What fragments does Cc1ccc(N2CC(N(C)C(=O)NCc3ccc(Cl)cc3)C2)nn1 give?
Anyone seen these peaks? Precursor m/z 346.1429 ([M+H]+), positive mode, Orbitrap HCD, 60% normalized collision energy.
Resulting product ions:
# big peaks
125.0149 [C7H6Cl+], 148.0865 [C8H10N3+]
# mid-size peaks
70.0648 [C4H8N+], 93.0444 [C5H5N2+], 122.0708 [C6H8N3+], 136.0866 [C7H10N3+]
# small peaks
95.0601 [C5H7N2+], 121.0758 [C7H9N2+]
